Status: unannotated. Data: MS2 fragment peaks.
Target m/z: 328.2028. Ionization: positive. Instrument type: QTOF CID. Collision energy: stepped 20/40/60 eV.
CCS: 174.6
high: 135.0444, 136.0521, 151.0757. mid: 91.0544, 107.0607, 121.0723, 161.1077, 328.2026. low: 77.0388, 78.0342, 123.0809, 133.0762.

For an [M+H]+ ion, the uncharged species has mass 328.2028 - 1.0073 = 327.1955 Da.
10 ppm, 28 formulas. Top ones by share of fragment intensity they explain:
C16H26FN3O3 -0.9 ppm, 97%
C19H25N3O2 +2.6 ppm, 97%
C16H29N3O2S -7.7 ppm, 97%
Parsimony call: C19H25N3O2 (+2.6 ppm, RDBE 9) beats C16H26FN3O3, which covers the fragments equally but needs more heteroatom kinds.
Going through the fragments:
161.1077 C10H13N2+, loss of C9H13NO2
151.0757 C9H11O2+, loss of C10H15N3
135.0444 C8H7O2+, loss of C11H19N3
133.0762 C8H9N2+, loss of C11H17NO2
107.0607 C6H7N2+, loss of C13H19NO2
91.0544 C7H7+, loss of C12H19N3O2; benzyl/tropylium
78.0342 C5H4N+, loss of C14H22N2O2
Which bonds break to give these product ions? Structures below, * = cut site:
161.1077 *C1CCN(c2ccccn2)CC1
151.0757 *Cc1cccc(OC)c1OC
135.0444 *c1cccc(OC)c1OC
78.0342 *c1ccccn1
Final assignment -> N-[(2,3-dimethoxyphenyl)methyl]-1-(pyridin-2-yl)piperidin-4-amine, C19H25N3O2, COc1cccc(CNC2CCN(c3ccccn3)CC2)c1OC
